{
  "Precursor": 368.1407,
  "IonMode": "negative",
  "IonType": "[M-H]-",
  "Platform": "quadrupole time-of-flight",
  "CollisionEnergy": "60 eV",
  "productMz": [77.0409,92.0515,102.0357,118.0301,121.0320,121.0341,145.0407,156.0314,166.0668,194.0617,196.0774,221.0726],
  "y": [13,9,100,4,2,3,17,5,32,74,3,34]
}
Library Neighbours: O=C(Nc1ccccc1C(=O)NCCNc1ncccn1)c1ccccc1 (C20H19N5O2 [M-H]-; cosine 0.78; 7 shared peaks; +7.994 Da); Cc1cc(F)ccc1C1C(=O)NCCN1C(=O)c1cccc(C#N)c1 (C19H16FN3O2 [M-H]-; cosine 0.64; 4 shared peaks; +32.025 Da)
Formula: C23H19N3O2
Name: 2-benzamido-N-[1-(4-cyanophenyl)ethyl]benzamide
Smiles: c1(C#N)ccc(C(C)NC(=O)c2ccccc2NC(=O)c2ccccc2)cc1
